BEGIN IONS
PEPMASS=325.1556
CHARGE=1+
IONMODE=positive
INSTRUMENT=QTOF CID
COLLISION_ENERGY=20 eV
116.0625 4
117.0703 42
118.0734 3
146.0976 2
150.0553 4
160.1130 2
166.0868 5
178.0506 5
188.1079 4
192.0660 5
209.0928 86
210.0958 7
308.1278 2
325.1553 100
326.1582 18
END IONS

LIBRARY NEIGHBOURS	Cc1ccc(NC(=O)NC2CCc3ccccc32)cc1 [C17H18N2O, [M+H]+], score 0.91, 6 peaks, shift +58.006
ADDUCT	[M+H]+
NEUTRAL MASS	324.1474
FORMULA	C19H20N2O3
PRECURSOR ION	C19H21N2O3+
SMILES	CN(C(=O)COc1ccc(C(N)=O)cc1)C1Cc2ccccc2C1
